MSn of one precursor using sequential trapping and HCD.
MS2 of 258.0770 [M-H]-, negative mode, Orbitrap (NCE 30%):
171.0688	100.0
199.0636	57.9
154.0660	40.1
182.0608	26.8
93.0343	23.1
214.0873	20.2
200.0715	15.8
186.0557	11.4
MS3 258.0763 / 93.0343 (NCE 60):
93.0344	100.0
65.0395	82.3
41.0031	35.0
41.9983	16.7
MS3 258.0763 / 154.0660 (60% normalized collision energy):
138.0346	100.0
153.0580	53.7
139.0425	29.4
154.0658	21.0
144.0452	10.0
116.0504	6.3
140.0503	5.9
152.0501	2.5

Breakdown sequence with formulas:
C14H12NO4-, minus C3H4O4 gives C11H8N-
Which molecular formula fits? C14H13NO4. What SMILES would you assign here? c1cc(=O)n(-c2cc(C)ccc2OC)cc1C(=O)O.
